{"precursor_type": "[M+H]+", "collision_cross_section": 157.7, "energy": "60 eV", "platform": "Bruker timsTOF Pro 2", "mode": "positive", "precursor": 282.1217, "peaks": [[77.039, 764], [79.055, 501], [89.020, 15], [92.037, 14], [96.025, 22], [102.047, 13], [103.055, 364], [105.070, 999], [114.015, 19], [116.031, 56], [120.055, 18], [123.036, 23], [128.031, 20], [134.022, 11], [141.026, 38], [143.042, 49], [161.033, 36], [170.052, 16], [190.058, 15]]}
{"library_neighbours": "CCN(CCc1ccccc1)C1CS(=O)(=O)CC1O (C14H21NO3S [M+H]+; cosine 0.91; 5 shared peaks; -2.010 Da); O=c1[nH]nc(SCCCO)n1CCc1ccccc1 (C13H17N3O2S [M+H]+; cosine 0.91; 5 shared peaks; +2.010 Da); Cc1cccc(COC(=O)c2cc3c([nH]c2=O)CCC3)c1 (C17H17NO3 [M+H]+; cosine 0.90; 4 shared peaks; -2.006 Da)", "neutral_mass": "281.1140", "formula": "C14H14F3N3", "precursor_ion": "C14H15F3N3+", "fragments": "143.042 C6H5F2N2+, 105.070 C8H9+, 103.055 C8H7+, 79.055 C6H7+, 77.039 C6H5+", "rdbe": "8", "smiles": "Cc1cc(C(F)(F)F)nc(NCc2ccccc2C)n1"}
